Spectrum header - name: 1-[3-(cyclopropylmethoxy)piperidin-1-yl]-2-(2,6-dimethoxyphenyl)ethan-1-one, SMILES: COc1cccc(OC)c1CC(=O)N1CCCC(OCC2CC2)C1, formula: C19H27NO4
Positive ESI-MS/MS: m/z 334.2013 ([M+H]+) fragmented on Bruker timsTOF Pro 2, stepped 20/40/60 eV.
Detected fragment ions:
# S >30%
334.2018 [C19H28NO4+],151.0761 [C9H11O2+],91.0547 [C7H7+],84.0812 [C5H10N+],280.1550 [C15H22NO4+],156.1390 [C9H18NO+],102.0918 [C5H12NO+]
# M 5-30%
93.0704 [C7H9+],77.0392 [C6H5+],121.0656 [C8H9O+],123.0810 [C8H11O+],114.0918 [C6H12NO+],205.1225
# W <5%
292.1556 [C16H22NO4+],103.0546 [C8H7+]
Collision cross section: 178.9
